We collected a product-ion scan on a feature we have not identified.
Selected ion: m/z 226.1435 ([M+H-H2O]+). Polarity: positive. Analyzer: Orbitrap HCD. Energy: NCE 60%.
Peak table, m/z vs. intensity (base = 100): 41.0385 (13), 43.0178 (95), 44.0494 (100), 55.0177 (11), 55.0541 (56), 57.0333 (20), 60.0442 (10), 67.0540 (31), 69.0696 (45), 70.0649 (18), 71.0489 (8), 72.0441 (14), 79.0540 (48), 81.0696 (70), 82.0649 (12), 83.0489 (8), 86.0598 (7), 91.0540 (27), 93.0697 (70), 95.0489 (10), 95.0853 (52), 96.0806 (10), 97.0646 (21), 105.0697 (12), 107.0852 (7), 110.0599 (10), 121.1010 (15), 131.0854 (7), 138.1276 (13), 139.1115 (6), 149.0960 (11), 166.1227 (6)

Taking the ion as [M+H-H2O]+, the neutral mass is 226.1435 + 17.0033 = 243.1468 Da.
Only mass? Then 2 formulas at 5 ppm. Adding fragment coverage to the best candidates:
C12H21NO4 -1.1 ppm, 99%
Final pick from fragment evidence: C12H21NO4, at -1.1 ppm, RDBE 3.
Key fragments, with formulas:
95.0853 C7H11+, loss of C5H9NO3
93.0697 C7H9+, loss of C5H11NO3
81.0696 C6H9+, loss of C6H11NO3
79.0540 C6H7+, loss of C6H13NO3
69.0696 C5H9+, loss of C7H11NO3
67.0540 C5H7+, loss of C7H13NO3
55.0541 C4H7+, loss of C8H13NO3
44.0494 C2H6N+, loss of C10H14O3
43.0178 C2H3O+, loss of C10H17NO2
Compound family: Lipids and lipid-like molecules > Fatty Acyls > Fatty acids and conjugates
Spectrum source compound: CC(=O)NC(C)C(=O)CCCCC(C)C(=O)O, C12H21NO4.
